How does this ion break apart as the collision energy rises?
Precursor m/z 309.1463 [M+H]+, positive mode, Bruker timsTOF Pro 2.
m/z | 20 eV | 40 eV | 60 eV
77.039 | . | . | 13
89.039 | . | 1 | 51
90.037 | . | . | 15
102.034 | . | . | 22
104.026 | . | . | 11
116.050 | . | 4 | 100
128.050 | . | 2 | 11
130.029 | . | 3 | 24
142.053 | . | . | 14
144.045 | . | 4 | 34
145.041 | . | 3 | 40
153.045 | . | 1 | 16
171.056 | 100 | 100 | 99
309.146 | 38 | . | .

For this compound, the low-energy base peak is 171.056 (C10H7N2O+) and the high-energy base peak is 116.050 (C8H6N+).
FRAGMENTS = 171.056 C10H7N2O+, 153.045 C10H5N2+, 144.045 C9H6NO+, 142.053 C9H6N2+, 130.029 C8H4NO+, 128.050 C9H6N+, 116.050 C8H6N+, 104.026 C5H2N3+
FORMULA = C16H16N6O
SMILES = C1CN(C(=O)c2ccccc2-n2cccn2)Cc2nnc(C)n21
